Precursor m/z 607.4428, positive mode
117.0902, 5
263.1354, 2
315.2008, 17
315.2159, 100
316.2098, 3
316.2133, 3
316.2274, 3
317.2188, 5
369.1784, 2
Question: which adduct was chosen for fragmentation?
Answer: [2M+Na]+
Question: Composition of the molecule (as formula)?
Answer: C16H28N4O
Question: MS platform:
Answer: Bruker timsTOF Pro 2
Question: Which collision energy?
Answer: 40 eV
